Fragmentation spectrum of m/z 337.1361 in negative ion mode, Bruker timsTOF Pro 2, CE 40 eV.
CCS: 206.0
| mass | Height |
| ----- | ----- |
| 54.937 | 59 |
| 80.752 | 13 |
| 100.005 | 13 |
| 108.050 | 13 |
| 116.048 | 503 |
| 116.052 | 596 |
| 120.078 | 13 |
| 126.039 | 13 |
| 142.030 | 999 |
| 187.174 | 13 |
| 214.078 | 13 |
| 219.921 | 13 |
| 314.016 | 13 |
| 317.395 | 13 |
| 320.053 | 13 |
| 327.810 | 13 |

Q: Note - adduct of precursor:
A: [M-H]-
Q: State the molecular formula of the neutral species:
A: C20H19FN2O2
Q: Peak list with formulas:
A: 142.030 C9H4NO-
Q: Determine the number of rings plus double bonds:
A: 12
Q: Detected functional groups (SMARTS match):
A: amide, nitrile, benzene ring, morpholine, aryl fluoride
Q: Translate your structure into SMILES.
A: CC1CN(C(=O)Cc2ccc(C#N)cc2)CC(c2ccc(F)cc2)O1
Q: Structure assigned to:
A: 4-{2-[2-(4-fluorophenyl)-6-methylmorpholin-4-yl]-2-oxoethyl}benzonitrile
